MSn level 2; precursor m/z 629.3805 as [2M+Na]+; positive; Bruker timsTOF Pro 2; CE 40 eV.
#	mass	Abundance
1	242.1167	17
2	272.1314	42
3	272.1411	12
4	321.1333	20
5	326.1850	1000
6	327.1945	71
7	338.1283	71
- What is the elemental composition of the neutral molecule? C17H25N3O2
- Molecular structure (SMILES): CN(CC1CCC1)C(=O)NCc1ccnc(OCC2CC2)c1
